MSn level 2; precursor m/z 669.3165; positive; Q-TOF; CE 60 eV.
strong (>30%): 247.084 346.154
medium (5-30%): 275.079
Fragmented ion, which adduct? [2M+Na]+
Assigned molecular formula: C19H21N3O2
Major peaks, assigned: 346.154 C19H21N3NaO2+; 275.079 C15H12N2NaO2+; 247.084 C14H12N2NaO+
What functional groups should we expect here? amide; benzene ring; pyridine; pyrrolidine
Give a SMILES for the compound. O=C(NC(Cc1ccccc1)C(=O)N1CCCC1)c1ccccn1
